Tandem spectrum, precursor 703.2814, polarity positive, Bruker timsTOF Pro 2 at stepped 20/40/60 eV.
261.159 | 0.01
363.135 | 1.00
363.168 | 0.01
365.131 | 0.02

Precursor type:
[2M+Na]+
Deduce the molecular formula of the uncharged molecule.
C16H24N2O4S
Give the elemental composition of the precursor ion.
C32H48N4NaO8S2+
Assign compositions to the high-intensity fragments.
363.135 C16H24N2NaO4S+
Identify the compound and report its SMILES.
COc1ccccc1CN(C)C(=O)CN(C)C1CCS(=O)(=O)C1
